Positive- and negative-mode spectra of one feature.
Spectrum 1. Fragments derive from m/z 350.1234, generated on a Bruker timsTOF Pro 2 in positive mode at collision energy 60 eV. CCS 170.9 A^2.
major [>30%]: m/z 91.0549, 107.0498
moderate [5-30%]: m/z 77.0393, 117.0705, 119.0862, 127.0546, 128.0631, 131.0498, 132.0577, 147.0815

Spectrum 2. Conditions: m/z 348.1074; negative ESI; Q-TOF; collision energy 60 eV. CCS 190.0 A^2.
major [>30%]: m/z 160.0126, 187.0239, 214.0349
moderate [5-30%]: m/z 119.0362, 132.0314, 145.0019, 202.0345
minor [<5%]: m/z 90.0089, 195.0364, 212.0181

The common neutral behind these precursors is 349.1161 from 350.1234 as [M+H]+; 349.1147 from 348.1074 as [M-H]-.
Suggest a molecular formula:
C16H14F3N5O
For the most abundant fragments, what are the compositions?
from the [M+H]+ precursor, 147.0815 C10H11O+, 131.0498 C9H7O+, 127.0546 C10H7+, 107.0498 C7H7O+
Top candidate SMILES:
c1cccc2c1C(CNc1cc(C(F)(F)F)nc3ncnn13)CCO2
